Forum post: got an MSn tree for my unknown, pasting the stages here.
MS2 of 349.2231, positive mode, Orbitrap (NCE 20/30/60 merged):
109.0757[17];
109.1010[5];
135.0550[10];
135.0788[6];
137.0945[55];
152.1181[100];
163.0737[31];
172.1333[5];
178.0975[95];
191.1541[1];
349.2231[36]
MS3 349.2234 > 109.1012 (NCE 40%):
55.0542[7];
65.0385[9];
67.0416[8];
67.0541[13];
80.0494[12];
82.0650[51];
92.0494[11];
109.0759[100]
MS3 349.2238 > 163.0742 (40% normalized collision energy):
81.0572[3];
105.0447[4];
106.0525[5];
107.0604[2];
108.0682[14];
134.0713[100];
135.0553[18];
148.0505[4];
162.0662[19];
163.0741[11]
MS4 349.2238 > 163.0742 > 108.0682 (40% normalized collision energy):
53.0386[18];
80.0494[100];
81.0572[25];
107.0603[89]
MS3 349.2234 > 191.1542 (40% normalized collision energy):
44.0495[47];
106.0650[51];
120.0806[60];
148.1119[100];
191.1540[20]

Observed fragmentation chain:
C18H29N4O3+ -(C10H16N4O3)-> C8H13+
C18H29N4O3+ -(C10H20NO2)-> C8H9N3O+ -(C2HNO)-> C6H8N2+
Question: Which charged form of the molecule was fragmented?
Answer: [M+H]+
Question: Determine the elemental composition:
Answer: C18H28N4O3
Question: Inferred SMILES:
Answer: Cc1ccc(NC(=O)NC(C)C2CC(C(=O)O)C2(C)C)c(N(C)C)n1
